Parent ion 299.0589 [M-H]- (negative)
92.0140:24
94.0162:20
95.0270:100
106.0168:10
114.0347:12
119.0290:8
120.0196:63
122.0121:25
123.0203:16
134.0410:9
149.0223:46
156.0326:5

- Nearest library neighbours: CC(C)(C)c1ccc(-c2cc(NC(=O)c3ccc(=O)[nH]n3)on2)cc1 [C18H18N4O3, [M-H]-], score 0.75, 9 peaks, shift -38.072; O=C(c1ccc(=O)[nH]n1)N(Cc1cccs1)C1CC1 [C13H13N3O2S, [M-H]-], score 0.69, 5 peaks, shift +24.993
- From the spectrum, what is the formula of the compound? C14H9FN4O3
- Formula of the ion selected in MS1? C14H8FN4O3-
- Suggested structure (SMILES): O=C(Nc1cc(-c2ccccc2F)no1)c1ccc(=O)[nH]n1
- MS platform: Bruker timsTOF Pro 2
- Collision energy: 60 eV
- CCS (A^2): 168.9
